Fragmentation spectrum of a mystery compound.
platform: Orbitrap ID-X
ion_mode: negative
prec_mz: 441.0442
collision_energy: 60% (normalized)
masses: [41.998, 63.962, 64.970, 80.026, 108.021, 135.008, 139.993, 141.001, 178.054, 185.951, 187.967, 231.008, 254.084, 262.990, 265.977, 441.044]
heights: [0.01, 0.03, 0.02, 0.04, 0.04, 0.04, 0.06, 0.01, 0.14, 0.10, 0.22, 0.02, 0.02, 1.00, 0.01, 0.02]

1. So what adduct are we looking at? [M-H]-
2. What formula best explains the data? C19H20Cl2N2O4S
3. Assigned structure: CC1CN(S(=O)(=O)c2ccc(C(=O)Nc3cc(Cl)cc(Cl)c3)cc2)CC(C)O1
